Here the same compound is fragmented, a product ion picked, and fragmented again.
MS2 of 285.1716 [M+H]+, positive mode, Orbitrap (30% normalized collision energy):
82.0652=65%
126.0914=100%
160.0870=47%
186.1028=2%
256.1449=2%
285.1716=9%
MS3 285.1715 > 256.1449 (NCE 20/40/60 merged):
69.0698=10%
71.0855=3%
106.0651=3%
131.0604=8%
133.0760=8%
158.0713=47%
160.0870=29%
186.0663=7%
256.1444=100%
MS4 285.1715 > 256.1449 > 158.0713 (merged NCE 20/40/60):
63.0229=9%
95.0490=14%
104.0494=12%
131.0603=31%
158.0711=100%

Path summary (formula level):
C16H21N4O+ -(CH3N)-> C15H18N3O+ -(C6H10O)-> C9H8N3+
{"formula": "C16H20N4O", "smiles": "O=C(CCC1CCNC1)Nc1ccc(-n2cccn2)cc1"}
